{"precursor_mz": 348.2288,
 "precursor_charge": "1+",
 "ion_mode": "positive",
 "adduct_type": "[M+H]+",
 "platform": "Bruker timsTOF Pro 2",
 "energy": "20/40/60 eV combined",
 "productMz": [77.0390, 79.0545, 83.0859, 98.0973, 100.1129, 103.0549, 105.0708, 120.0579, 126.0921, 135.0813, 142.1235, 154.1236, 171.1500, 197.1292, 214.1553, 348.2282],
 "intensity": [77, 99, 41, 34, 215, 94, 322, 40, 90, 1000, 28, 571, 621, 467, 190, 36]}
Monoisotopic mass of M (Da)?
347.2209
For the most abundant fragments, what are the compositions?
171.1500 C9H19N2O+; 154.1236 C9H16NO+; 135.0813 C9H11O+
Fragment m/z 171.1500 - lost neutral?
C10H11NO2
Formula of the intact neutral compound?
C19H29N3O3
How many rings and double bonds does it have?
7
Which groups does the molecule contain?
amide, methoxy, urea, benzene ring
Give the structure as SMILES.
COc1ccccc1C(C)NC(=O)NCCC(=O)N1CCCCCC1
Structure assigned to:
1-[3-(azepan-1-yl)-3-oxopropyl]-3-[1-(2-methoxyphenyl)ethyl]urea
